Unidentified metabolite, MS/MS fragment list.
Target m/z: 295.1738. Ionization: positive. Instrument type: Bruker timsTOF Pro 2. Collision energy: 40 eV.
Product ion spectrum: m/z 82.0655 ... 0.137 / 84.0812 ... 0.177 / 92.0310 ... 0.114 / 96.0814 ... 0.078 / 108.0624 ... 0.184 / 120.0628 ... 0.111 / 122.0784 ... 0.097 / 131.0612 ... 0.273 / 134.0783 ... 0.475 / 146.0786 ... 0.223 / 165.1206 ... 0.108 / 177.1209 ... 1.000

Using [M+H]+, the arithmetic 295.1738 - 1.0073 gives 294.1665 Da for M.
How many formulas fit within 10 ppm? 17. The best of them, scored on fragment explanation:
C12H21F3N4O -0.8 ppm, 91%
C14H25ClF2N2 -3.1 ppm, 91%
C15H20F2N4 +3.1 ppm, 100%
C12H24F2N4S -8.3 ppm, 91%
With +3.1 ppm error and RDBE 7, C15H20F2N4 fits the fragments better than the alternatives.
MS2 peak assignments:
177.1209 C8H15F2N2+, loss of C7H6N2
146.0786 C7H10F2N+, loss of C8H11N3
134.0783 C6H10F2N+, loss of C9H11N3
131.0612 C8H7N2+, loss of C7H14F2N2
120.0628 C5H8F2N+, loss of C10H13N3
108.0624 C4H8F2N+, loss of C11H13N3
92.0310 C3H4F2N+, loss of C12H17N3
84.0812 C5H10N+, loss of C10H11F2N3
82.0655 C5H8N+, loss of C10H13F2N3
Substructure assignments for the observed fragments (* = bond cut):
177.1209 *CN1CCCN(CC(F)F)CC1
146.0786 *CCCN(CC*)CC(F)F
131.0612 *Cc1nc2ccccc2[nH]1
Final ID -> FC(F)CN1CCCN(Cc2nc3ccccc3[nH]2)CC1 | C15H20F2N4
